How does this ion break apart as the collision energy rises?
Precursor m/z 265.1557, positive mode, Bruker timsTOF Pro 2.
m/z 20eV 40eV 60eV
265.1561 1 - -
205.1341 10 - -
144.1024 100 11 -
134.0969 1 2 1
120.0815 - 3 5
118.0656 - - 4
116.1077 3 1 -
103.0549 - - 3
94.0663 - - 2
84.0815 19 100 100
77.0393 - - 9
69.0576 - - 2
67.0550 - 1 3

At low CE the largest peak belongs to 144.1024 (C7H14NO2+); by high CE, 84.0815 (C5H10N+) is largest.
Adduct: [M+H]+
Fragments: 205.1341 C12H17N2O+; 144.1024 C7H14NO2+; 84.0815 C5H10N+
Formula: C14H20N2O3
Smiles: O=C(Nc1ccccc1)C(C)NC(CC)C(=O)OC
